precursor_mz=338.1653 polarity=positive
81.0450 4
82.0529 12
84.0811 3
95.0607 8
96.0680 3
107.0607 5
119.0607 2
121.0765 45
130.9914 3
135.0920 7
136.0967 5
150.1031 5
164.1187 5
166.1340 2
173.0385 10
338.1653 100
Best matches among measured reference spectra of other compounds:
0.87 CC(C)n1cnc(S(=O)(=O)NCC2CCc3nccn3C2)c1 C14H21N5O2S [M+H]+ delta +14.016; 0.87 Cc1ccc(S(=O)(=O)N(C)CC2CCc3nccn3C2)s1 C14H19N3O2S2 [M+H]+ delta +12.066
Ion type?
[M+H]+
Mass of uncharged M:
337.1572
Proposed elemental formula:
C15H23N5O2S
What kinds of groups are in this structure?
sulfonamide, imidazole
Best-matching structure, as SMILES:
CC(C)n1cnc(S(=O)(=O)N(C)CC2CCc3nccn3C2)c1
Instrument:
Bruker timsTOF Pro 2
CE:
stepped 20/40/60 eV
Collision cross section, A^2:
179.3
